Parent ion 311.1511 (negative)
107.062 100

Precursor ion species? [M-H]-. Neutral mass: 312.1586. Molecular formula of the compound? C17H20N4O2. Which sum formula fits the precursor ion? C17H19N4O2-. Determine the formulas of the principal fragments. 107.062 C6H7N2-. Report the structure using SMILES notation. Cc1cncc(NC(=O)NC2CCCOC2c2ccncc2)c1. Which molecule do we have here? 3-(5-methylpyridin-3-yl)-1-[(2R,3S)-2-(pyridin-4-yl)oxan-3-yl]urea. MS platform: Bruker timsTOF Pro 2. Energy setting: 20/40/60 eV combined. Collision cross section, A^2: 188.5.
